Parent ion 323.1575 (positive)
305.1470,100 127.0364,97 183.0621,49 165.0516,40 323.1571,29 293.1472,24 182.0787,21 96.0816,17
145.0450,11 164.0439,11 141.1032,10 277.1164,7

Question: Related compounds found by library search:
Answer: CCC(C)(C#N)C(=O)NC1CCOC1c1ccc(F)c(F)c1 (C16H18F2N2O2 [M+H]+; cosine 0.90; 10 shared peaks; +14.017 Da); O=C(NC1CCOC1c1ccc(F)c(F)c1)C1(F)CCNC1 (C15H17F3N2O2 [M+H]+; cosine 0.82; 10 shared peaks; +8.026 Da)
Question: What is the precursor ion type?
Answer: [M+H]+
Question: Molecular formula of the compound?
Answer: C17H20F2N2O2
Question: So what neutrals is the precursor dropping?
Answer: H2O (water) to 305.1470
Question: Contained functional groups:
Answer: amide; nitrile; benzene ring; aryl fluoride
Question: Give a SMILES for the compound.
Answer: CCC(C#N)(CC)C(=O)NC1CCOC1c1ccc(F)c(F)c1
Question: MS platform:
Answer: Bruker timsTOF Pro 2
Question: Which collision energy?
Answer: 20/40/60 eV combined
Question: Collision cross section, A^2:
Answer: 174.5
